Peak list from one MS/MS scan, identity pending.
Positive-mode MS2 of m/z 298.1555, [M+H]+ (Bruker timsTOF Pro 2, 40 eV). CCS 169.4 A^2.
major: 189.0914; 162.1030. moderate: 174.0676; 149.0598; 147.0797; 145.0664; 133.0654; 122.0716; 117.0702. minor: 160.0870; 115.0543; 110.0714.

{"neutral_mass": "297.1477", "precursor_ion": "C17H20N3O2+", "fragments": "189.0914 C12H13O2+, 162.1030 C9H12N3+, 149.0598 C9H9O2+, 147.0797 C10H11O+, 145.0664 C10H9O+, 133.0654 C9H9O+, 122.0716 C6H8N3+, 117.0702 C9H9+", "formula": "C17H19N3O2", "rdbe": "10", "groups": "aniline nitrogen, benzene ring, pyrrolidine, pyrimidine", "smiles": "C1CCC(c2ccc3c(c2)OCCO3)N1c1nccc(C)n1"}
